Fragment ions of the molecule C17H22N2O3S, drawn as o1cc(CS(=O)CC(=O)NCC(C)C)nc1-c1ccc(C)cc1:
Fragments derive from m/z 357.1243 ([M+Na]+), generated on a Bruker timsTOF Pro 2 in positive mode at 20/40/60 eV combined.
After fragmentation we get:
MINOR, 0-5%: 184.0435	162.1024
MODERATE, 5-30%: 184.0486	212.0668	184.0393
MAJOR, 30-100%: 357.1246	185.0481
Ion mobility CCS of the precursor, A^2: 263.7
